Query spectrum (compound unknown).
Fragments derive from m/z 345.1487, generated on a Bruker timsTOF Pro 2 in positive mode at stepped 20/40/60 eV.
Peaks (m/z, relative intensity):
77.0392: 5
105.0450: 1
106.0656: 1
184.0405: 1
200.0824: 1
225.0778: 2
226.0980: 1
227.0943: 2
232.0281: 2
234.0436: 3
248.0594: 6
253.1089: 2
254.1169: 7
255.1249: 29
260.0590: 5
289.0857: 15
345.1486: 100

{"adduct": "[M+H]+", "neutral_mass": "344.1404", "precursor_ion": "C18H22ClN4O+", "fragments": "289.0857 C14H14ClN4O+; 255.1249 C14H15N4O+; 254.1169 C14H14N4O+", "diagnostic_ions": "77.0392 = phenyl", "formula": "C18H21ClN4O", "rdbe": "10", "groups": "tertiary amine, aniline nitrogen, benzene ring, piperazine, aryl chloride", "smiles": "C=C(C)CN1CCN(c2cnn(-c3ccccc3)c(=O)c2Cl)CC1"}
